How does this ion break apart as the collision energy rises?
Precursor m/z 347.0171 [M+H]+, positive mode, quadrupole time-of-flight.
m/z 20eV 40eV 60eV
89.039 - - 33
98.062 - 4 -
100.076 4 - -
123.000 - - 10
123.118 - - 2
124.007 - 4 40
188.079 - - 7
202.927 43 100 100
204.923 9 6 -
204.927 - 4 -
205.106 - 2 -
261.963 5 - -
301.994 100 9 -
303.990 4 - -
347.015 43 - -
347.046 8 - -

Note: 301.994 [C12H14BrClNO+] is the top peak at low CE, replaced by 202.927 [C7H5BrCl+] once the energy is high.
1. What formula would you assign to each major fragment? 301.994 C12H14BrClNO+; 202.927 C7H5BrCl+; 124.007 C7H5Cl+; 123.000 C7H4Cl+; 89.039 C7H5+
2. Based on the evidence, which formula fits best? C13H16BrClN2O2
3. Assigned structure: c1(Br)cc(Cl)ccc1CN1CCOC(C)C1C(N)=O
